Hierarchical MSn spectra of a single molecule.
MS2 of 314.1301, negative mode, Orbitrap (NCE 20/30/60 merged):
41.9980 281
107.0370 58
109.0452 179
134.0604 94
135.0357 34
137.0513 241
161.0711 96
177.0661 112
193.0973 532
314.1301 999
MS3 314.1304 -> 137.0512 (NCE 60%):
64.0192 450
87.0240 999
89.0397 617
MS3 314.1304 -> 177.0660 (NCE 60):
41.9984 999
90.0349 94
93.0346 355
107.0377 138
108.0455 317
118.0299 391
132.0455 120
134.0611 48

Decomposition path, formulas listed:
C17H17FN3O2- -(C10H11NO2)-> C7H6FN2-
C17H17FN3O2- -(C8H8FN)-> C9H9N2O2-
Question: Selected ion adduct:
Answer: [M-H]-
Question: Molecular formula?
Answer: C17H18FN3O2
Question: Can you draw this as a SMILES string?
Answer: COc1ccccc1NC(C)C(=O)NN=Cc1ccc(F)cc1
